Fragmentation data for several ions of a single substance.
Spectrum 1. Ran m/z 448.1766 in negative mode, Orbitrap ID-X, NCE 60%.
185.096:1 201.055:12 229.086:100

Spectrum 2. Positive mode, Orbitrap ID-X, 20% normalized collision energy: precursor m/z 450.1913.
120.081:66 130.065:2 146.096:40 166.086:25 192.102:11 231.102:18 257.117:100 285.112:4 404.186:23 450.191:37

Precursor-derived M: 449.1839 from 448.1766 as [M-H]-, 449.1840 from 450.1913 as [M+H]+.
Suggest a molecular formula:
C26H27NO6
Top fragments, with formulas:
from the [M-H]- precursor, 229.086 C14H13O3-, 201.055 C12H9O3-
Inferred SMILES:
Cc1c(OC(C)C(=O)NC(Cc2ccccc2)C(=O)O)ccc2c3c(c(=O)oc12)CCCC3
